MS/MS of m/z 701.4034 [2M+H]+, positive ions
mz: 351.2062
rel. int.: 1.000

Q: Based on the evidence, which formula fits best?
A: C22H26N2O2
Q: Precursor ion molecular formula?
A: C44H53N4O4+
Q: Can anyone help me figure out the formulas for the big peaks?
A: 351.2062 C22H27N2O2+
Q: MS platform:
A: Bruker timsTOF Pro 2
Q: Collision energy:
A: 20 eV
Q: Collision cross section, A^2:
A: 281.5
